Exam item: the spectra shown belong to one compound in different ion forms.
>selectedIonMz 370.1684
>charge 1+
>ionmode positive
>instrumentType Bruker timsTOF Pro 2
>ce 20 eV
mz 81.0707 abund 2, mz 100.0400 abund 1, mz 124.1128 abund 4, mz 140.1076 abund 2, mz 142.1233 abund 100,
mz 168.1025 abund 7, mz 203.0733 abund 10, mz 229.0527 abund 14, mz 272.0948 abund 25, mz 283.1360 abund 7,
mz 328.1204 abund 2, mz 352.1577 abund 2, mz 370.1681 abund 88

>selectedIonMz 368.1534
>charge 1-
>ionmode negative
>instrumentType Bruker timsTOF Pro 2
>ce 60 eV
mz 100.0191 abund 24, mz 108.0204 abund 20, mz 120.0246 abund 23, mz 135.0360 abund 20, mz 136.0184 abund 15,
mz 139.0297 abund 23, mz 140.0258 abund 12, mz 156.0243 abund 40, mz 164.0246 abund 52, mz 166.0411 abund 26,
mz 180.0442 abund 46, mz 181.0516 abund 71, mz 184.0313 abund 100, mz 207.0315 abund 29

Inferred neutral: 369.1611 from 370.1684 as [M+H]+; 369.1607 from 368.1534 as [M-H]-
Neutral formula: C19H20FN5O2
Fragmentation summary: from the [M-H]- precursor, 207.0315 C11H3N4O-; 184.0313 C10H3FN3-; 181.0516 C10H5N4-; 166.0411 C10H4N3-; 164.0246 C10H2N3-
Assigned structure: CC1(C2CC2)CN(C(=O)Nc2ccn(-c3ccc(C#N)cc3F)n2)CCO1
